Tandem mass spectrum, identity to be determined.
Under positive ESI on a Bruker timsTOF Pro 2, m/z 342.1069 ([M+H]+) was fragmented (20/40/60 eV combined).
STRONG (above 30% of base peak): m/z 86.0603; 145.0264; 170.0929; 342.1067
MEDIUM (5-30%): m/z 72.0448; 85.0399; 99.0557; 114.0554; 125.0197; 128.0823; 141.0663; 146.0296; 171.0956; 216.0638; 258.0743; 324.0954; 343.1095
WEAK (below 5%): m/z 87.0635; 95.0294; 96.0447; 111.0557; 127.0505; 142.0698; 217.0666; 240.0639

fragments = 216.0638 C10H9F3NO+, 170.0929 C7H12N3O2+, 145.0264 C7H4F3+, 141.0663 C6H9N2O2+, 86.0603 C4H8NO+
formula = C15H14F3N3O3
rdbe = 9
smiles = Fc1cc(CC(=O)N2CCOC(c3nnc(C)o3)C2)c(F)cc1F
